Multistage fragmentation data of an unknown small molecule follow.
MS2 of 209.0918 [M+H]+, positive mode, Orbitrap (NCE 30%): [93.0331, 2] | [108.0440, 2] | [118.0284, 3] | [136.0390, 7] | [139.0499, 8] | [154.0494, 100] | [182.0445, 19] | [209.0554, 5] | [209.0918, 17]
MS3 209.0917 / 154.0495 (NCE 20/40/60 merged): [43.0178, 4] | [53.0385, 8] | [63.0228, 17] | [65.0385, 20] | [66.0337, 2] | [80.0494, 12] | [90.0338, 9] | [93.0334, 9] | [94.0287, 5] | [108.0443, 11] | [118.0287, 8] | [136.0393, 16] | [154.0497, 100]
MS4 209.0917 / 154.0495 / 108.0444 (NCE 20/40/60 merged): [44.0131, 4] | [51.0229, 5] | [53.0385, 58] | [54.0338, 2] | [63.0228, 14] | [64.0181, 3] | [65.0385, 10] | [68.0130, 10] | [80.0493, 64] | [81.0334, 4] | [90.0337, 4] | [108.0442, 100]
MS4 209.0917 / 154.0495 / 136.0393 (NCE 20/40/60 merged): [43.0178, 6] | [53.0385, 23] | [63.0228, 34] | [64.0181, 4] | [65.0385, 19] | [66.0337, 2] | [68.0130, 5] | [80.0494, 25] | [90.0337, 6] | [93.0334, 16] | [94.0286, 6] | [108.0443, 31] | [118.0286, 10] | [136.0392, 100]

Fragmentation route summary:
C10H13N2O3+, minus C3H5N gives C7H8NO3+, minus CH2O2 gives C6H6NO+
C10H13N2O3+, minus C3H5N gives C7H8NO3+, minus H2O gives C7H6NO2+
Formula: C10H12N2O3
Smiles: Cc1nc(C(=O)N(C)C)ccc1C(=O)O
